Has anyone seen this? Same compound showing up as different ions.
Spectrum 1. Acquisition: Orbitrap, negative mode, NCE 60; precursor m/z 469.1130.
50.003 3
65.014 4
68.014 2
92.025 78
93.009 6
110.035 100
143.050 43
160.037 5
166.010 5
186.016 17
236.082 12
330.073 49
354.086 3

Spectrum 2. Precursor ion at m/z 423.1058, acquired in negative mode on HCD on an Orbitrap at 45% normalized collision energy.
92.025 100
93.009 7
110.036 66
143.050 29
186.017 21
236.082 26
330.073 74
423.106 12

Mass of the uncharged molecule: 424.1148 from 469.1130 as [M+HCOO]-, 424.1131 from 423.1058 as [M-H]-.
FORMULA	C22H15F3N4O2
FRAGMENTS	from the [M-H]- precursor, 236.082 C14H10N3O-; 143.050 C10H7O-; 110.036 C4H4N3O-; 93.009 C4HN2O-; 92.025 C4H2N3-
SMILES	Nc1nccc(Oc2ccc3c(C(=O)Nc4cccc(C(F)(F)F)c4)cccc3c2)n1
